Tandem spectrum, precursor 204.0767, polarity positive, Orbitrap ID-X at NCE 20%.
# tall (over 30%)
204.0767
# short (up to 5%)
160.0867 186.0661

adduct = [M+H]+
candidate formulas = C10H9N3O2 (-0.3 ppm), C7H13ClF3N (+2.8 ppm), C5H10ClN7 (+4.0 ppm), C5H12F3N3S (-4.8 ppm)
formula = C10H9N3O2
smiles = Cn1cc(C(=O)O)c(-c2cccnc2)n1
